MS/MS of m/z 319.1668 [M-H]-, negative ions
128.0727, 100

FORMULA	C17H24N2O4
FRAGMENTS	128.0727 C6H10NO2-
GROUPS	carboxylic acid; methoxy; urea; benzene ring; piperidine
SMILES	C(COC)(Cc1ccccc1)NC(=O)N1CCCC(C(=O)O)C1
INSTRUMENT	Bruker timsTOF Pro 2
COLLISION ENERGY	60 eV
CCS	176.3
